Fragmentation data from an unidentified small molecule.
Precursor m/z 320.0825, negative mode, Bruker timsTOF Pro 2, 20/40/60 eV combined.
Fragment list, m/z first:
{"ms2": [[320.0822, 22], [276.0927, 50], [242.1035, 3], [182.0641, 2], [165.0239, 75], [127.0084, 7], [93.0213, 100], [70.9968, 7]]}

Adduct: [M-H]-
Neutral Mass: 321.0896
Precursor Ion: C13H14N5O3S-
Neutral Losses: CO2 (carbon dioxide) to 276.0927
Formula: C13H15N5O3S
Groups: carboxylic acid, amide, piperidine, thiazole
Smiles: Cc1nc(-c2nnc[nH]2)sc1C(=O)N1CCCCC1C(=O)O
